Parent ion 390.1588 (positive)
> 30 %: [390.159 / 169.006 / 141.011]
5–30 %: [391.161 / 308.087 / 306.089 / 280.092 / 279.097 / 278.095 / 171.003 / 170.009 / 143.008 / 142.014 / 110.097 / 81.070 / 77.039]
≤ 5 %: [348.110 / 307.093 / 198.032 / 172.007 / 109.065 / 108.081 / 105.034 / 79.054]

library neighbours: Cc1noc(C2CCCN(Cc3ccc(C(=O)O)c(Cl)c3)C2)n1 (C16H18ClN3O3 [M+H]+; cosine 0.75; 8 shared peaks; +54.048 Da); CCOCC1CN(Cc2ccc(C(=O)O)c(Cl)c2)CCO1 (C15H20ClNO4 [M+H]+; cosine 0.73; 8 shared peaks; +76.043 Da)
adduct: [M+H]+
candidate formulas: C18H29ClNO4P (-1.9 ppm), C20H24ClN3O3 (+2.3 ppm), C15H21F6N3O2 (-5.8 ppm), C14H29Cl2N3O5 (+8.0 ppm), C14H23N5O8 (-8.1 ppm); 104 CHNOPSFCl formulas within 10 ppm
formula: C20H24ClN3O3
smiles: CC(C)c1noc(C23CCCC2CN(Cc2ccc(C(=O)O)c(Cl)c2)C3)n1
instrument: Bruker timsTOF Pro 2
collision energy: stepped 20/40/60 eV
ccs: 193.7
